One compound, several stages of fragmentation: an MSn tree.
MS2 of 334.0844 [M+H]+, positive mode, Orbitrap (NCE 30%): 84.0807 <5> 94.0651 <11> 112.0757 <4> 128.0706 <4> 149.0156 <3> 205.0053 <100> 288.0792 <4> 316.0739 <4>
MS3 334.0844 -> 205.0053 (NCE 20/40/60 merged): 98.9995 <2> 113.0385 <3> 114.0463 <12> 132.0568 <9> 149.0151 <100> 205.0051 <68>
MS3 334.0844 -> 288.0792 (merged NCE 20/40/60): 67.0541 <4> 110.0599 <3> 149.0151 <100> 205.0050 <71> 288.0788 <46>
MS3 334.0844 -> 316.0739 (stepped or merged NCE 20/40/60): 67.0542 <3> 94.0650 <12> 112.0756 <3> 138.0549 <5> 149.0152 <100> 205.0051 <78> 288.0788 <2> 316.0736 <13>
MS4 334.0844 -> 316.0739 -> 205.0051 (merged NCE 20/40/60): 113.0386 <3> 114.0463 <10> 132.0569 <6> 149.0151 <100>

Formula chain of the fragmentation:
C17H17ClNO4+ -(C6H11NO2)-> C11H6ClO2+
C17H17ClNO4+ -(CH2O2)-> C16H15ClNO2+
C17H17ClNO4+ -(H2O)-> C17H15ClNO3+ -(C6H9NO)-> C11H6ClO2+
FORMULA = C17H16ClNO4
SMILES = O=C(O)C1CCCN(C(=O)c2ccc(-c3ccccc3Cl)o2)C1
NAME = 1-[5-(2-chlorophenyl)furan-2-carbonyl]piperidine-3-carboxylic acid
